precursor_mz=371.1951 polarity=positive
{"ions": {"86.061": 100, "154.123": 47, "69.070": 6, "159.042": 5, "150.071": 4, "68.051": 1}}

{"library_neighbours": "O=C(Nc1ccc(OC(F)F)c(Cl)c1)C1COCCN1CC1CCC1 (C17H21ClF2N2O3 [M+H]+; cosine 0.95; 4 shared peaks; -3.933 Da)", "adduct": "[M+H]+", "candidate_formulas": "C21H29ClF2O (+0.9 ppm), C19H25F3N2O2 (+2.7 ppm), C14H23F5N6 (-7.1 ppm), C16H34O5S2 (+8.3 ppm); 62 CHNOPSFCl formulas within 10 ppm", "formula": "C19H25F3N2O2", "smiles": "CN(Cc1ccccc1C(F)(F)F)C(=O)C1COCCN1CC1CCC1", "instrument": "Bruker timsTOF Pro 2", "collision_energy": "60 eV", "ccs": "179.0"}
